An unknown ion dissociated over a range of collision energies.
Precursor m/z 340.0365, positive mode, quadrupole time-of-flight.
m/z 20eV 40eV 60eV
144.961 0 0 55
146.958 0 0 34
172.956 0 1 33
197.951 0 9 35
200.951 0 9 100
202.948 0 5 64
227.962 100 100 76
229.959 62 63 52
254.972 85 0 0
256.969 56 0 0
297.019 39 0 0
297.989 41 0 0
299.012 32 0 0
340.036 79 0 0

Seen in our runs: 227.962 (C9H4Cl2NO2+) tops the low-energy scan, 200.951 (C8H3Cl2O2+) tops the high-energy scan.
- What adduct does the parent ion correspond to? [M+H]+
- Proposed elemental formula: C13H11Cl2N5O2
- Structure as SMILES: CCCn1nnnc1CN1C(=O)c2cc(Cl)c(Cl)cc2C1=O
- Name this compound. 5,6-dichloro-2-[(1-propyl-1H-1,2,3,4-tetrazol-5-yl)methyl]-2,3-dihydro-1H-isoindole-1,3-dione
